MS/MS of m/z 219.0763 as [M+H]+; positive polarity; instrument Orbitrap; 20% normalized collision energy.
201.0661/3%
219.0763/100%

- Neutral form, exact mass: 218.0691
- Neutral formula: C11H10N2O3
- Composition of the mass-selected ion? C11H11N2O3+
- Which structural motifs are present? carboxylic acid, methoxy, benzene ring, pyrazole
- Any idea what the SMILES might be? COc1cccc(-n2ccc(C(=O)O)n2)c1
